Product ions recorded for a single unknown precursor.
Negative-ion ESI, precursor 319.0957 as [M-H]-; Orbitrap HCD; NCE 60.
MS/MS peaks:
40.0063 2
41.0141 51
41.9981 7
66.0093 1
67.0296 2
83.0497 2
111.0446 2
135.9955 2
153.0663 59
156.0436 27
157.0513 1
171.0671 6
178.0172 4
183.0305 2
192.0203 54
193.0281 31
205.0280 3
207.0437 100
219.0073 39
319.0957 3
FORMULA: C15H17ClN4O2
GROUPS: amide, benzene ring, aryl chloride
SMILES: Cn1nc(-c2ccccc2Cl)nc1NC(=O)C1CCOCC1
